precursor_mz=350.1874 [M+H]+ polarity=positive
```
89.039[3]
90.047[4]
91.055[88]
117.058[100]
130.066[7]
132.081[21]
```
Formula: C21H23N3O2
Diagnostic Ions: 91.055 = benzyl/tropylium
Smiles: O=C(NCC1(c2ccccn2)CC1)C1CC(=O)N(Cc2ccccc2)C1
Instrument: Bruker timsTOF Pro 2
Collision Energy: 60 eV
Ccs: 178.9
